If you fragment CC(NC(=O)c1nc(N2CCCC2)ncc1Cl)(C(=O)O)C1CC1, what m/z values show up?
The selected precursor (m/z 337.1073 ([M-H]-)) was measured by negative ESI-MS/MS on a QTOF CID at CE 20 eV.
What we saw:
110.0609,5
182.0489,31
196.0638,6
224.0592,8
257.1402,14
293.1172,53
337.1066,100
